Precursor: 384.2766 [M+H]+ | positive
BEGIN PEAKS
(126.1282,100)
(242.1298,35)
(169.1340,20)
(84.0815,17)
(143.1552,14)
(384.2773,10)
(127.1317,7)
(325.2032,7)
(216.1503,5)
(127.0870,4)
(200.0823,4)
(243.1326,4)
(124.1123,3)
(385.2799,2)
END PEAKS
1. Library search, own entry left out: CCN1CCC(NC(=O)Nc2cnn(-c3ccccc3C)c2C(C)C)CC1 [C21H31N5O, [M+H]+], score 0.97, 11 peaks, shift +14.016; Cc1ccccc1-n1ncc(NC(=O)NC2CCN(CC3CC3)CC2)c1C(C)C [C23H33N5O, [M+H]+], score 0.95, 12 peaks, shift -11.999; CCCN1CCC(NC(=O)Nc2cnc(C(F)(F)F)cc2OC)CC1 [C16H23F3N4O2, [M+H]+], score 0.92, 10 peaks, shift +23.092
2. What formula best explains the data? C22H33N5O
3. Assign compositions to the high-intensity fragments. 325.2032 C19H25N4O+; 242.1298 C14H16N3O+; 216.1503 C13H18N3+; 169.1340 C9H17N2O+; 143.1552 C8H19N2+; 127.0870 C6H11N2O+; 126.1282 C8H16N+; 84.0815 C5H10N+
4. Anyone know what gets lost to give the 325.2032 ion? C3H9N
5. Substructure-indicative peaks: 84.0815 = tetrahydropyridinium (piperidine type)
6. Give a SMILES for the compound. Cc1ccccc1-n1ncc(NC(=O)NC2CCN(C(C)C)CC2)c1C(C)C
7. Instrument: Bruker timsTOF Pro 2
8. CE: 40 eV
9. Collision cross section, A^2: 199.1
